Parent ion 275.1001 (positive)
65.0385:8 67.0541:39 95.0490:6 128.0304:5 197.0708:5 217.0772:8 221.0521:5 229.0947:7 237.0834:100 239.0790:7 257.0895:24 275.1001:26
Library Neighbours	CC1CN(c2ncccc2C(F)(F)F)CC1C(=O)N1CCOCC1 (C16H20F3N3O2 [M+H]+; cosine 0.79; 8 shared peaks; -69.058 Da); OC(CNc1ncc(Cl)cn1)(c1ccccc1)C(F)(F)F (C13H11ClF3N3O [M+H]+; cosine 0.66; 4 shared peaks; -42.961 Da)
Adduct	[M+H]+
Formula	C12H13F3N2O2
Fragments	257.0895 C12H12F3N2O+; 239.0790 C12H10F3N2+; 237.0834 C12H11F2N2O+; 229.0947 C11H12F3N2+; 217.0772 C12H10FN2O+; 95.0490 C6H7O+; 67.0541 C5H7+; 65.0385 C5H5+
Neutral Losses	H2O (water) to 257.0895; H4O2 (two waters) to 239.0790; CH2O2 (formic acid (or H2O + CO)) to 229.0947
Groups	carboxylic acid; pyridine; pyrrolidine; trifluoromethyl
Smiles	CC1CN(c2ncccc2C(F)(F)F)CC1C(=O)O
Instrument	Orbitrap ID-X, MSn scans merged into one pseudo-MS2
Collision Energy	merged NCE 20/30/40/60
